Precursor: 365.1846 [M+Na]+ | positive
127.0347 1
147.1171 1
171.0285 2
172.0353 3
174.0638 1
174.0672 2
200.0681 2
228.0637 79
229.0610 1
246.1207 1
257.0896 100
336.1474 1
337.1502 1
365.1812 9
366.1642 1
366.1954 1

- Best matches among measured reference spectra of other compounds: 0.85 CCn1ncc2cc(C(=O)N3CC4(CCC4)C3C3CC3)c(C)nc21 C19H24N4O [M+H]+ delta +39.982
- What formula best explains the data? C20H26N2O3
- Fragment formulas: 257.0896 C12H14N2NaO3+, 228.0637 C11H11NNaO3+
- Substructures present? amide; benzene ring
- Predicted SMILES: CCOc1ccccc1C(=O)NCC(=O)N1CC2(CCC2)C1C1CC1
- Instrument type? Bruker timsTOF Pro 2
- Energy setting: 40 eV
- Collision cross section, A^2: 193.1
